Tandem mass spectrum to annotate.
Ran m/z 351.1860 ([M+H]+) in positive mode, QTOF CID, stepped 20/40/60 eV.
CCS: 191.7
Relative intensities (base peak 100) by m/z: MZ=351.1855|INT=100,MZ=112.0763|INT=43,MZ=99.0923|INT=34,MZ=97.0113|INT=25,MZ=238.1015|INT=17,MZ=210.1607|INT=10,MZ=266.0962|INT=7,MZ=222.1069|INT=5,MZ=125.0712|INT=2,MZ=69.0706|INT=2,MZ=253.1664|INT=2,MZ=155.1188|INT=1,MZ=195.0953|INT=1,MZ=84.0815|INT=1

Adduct [M+H]+ -> M = 351.1860 - 1.0073 = 350.1787 Da
Searched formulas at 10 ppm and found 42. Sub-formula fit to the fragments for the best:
C15H31N2O3PS -1.6 ppm, 100%
C17H26N4O2S +3.1 ppm, 100%
C10H23FN10OS +7.5 ppm, 100%
Coverage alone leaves C17H26N4O2S and C15H31N2O3PS tied. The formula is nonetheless C17H26N4O2S (+3.1 ppm, RDBE 7).
Reading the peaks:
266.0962 C12H16N3O2S+, loss of piperidine (C5H11N)
238.1015 C11H16N3OS+, loss of C6H11NO
222.1069 C11H16N3S+, loss of C6H11NO2
210.1607 C11H20N3O+, loss of C6H7NOS
112.0763 C6H10NO+, loss of C11H17N3OS
99.0923 C5H11N2+, loss of C12H16N2O2S
97.0113 C5H5S+, loss of C12H22N4O2
Substructure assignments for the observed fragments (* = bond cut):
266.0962 *C(=O)N1CCN(CC(=O)NCc2cccs2)CC1
238.1015 *N1CCN(CC(=O)NCc2cccs2)CC1
210.1607 *CN1CCN(C(=O)N2CCCCC2)CC1
112.0763 *C(=O)N1CCCCC1
Formula C17H26N4O2S - structure O=C(CN1CCN(C(=O)N2CCCCC2)CC1)NCc1cccs1.
